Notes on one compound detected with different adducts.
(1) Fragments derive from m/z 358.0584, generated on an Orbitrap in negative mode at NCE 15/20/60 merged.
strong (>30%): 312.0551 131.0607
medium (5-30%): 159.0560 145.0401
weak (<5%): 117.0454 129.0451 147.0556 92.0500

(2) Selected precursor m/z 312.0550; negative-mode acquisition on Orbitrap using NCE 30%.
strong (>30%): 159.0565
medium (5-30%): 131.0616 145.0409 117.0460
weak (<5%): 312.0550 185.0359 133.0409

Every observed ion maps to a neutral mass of 313.0602 from 358.0584 as [M+HCOO]-; 313.0623 from 312.0550 as [M-H]-.
1. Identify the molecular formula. C16H12ClN3O2
2. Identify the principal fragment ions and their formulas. from the [M+HCOO]- precursor, 159.0560 C9H7N2O-; 145.0401 C8H5N2O-; 131.0607 C8H7N2-; 117.0454 C7H5N2-
3. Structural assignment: O=C(Cn1c(=O)cnc2ccccc21)Nc1ccc(Cl)cc1
